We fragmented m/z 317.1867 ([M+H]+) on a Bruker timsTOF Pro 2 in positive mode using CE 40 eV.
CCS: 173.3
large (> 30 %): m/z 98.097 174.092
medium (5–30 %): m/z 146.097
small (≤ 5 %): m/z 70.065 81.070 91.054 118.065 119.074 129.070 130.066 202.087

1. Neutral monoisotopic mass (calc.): 316.1787
2. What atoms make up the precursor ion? C18H25N2O3+
3. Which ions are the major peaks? 174.092 C11H12NO+; 146.097 C10H12N+; 98.097 C6H12N+
4. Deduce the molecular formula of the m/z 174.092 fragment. C11H12NO+
5. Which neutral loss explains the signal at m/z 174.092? C7H13NO2
6. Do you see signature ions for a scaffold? 70.065 = pyrrolinium (proline/pyrrolidine immonium)
7. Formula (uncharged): C18H24N2O3
8. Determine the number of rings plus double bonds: 8
9. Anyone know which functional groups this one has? amide; lactam; alcohol; benzene ring; piperidine
10. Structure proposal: CC1(O)CCCN(C(=O)Cc2cccc(N3CCCC3=O)c2)C1
